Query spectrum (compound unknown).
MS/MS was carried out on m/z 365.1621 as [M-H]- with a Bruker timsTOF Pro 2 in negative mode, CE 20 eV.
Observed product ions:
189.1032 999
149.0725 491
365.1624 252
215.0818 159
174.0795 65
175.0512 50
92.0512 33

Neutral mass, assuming [M-H]-: 365.1621 + 1.0073 = 366.1694 Da.
Within 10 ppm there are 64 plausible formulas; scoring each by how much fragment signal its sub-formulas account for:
C20H22N4O3 +0.5 ppm, 100%
C13H22N10OS -1.4 ppm, 100%
C17H23FN4O4 -2.6 ppm, 100%
C15H23ClN8O +2.8 ppm, 100%
Parsimony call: C20H22N4O3 (+0.5 ppm, RDBE 12) beats C13H22N10OS, which covers the fragments equally but needs more heteroatom kinds.
Annotated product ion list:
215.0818 C12H11N2O2-, loss of C8H10N2O
189.1032 C11H13N2O-, loss of C9H8N2O2
175.0512 C9H7N2O2-, loss of C11H14N2O
174.0795 C10H10N2O-, loss of C10H11N2O2
149.0725 C8H9N2O-, loss of C12H12N2O2
92.0512 C6H6N-, loss of C14H15N3O3
Identified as CNC(=O)c1ccc(NC(=O)NCCc2c[nH]c3ccc(OC)cc23)cc1 (molecular formula C20H22N4O3).
